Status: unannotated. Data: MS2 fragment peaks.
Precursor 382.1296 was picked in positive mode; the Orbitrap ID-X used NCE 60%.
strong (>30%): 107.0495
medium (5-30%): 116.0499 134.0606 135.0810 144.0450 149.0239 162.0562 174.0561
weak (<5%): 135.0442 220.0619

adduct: [M+H]+
neutral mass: 381.1212
precursor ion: C21H20NO6+
fragments: 174.0561 C10H8NO2+, 144.0450 C9H6NO+, 135.0810 C9H11O+, 134.0606 C8H8NO+, 107.0495 C7H7O+
formula: C21H19NO6
rdbe: 13
groups: ester, amide, methoxy, benzene ring
smiles: COc1cccc2cc(C(=O)Nc3ccc(C(=O)OC(C)C)cc3)c(=O)oc12
name: isopropyl 4-{[(8-methoxy-2-oxo-2H-chromen-3-yl)carbonyl]amino}benzoate
